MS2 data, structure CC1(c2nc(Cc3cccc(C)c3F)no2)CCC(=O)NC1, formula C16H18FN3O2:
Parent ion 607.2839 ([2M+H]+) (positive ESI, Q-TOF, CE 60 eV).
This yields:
(98.0605,100) (112.0763,21) (123.0608,62) (150.0716,6) (165.0826,18) (166.0665,5) (191.0620,4) (193.0774,47) (219.0933,2) (221.1090,5) (275.1195,11) (304.1455,20)
CCS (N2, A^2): 226.7
